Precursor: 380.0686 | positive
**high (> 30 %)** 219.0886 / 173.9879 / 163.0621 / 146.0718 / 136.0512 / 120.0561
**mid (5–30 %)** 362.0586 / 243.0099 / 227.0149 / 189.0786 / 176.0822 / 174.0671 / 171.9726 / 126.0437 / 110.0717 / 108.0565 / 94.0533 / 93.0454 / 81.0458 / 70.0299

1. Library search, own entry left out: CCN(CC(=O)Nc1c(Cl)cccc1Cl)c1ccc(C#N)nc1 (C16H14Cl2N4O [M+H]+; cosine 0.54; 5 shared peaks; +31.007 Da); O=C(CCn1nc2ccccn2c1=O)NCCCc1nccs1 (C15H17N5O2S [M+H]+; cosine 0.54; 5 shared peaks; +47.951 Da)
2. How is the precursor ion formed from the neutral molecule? [M+H]+
3. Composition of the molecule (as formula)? C16H15Cl2N5O2
4. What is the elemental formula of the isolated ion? C16H16Cl2N5O2+
5. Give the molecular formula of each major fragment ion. 173.9879 C7H6Cl2N+, 163.0621 C7H7N4O+, 136.0512 C6H6N3O+, 120.0561 C6H6N3+, 94.0533 C5H6N2+
6. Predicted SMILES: O=C(NCc1ccncn1)NC1CCN(c2ccc(Cl)cc2Cl)C1=O
7. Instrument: Bruker timsTOF Pro 2
8. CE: 40 eV
9. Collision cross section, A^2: 173.8
